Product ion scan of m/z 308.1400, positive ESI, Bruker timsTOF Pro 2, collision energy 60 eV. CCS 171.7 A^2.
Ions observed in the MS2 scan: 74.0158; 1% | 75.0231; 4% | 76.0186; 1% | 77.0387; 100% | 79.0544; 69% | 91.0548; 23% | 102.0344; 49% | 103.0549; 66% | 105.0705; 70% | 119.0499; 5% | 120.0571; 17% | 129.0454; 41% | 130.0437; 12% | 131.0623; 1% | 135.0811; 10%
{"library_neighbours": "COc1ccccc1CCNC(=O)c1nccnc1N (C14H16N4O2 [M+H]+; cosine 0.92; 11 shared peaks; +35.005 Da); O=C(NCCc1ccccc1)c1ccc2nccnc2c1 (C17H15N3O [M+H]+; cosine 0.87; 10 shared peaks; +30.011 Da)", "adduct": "[M+H]+", "candidate_formulas": "C13H20F3N3S (-0.9 ppm), C9H19FN7O2P (+1.7 ppm), C18H17N3O2 (+2.1 ppm), C7H20ClF2N7O2 (-2.6 ppm), C8H15F2N9O2 (+3.4 ppm); 31 CHNOPSFCl formulas within 10 ppm", "formula": "C18H17N3O2", "precursor_ion": "C18H18N3O2+", "fragments": "129.0454 C8H5N2+, 105.0705 C8H9+, 103.0549 C8H7+, 79.0544 C6H7+, 77.0387 C6H5+", "groups": "amide, methoxy, benzene ring", "smiles": "n1cc(C(=O)NCCc2ccccc2OC)nc2ccccc12"}
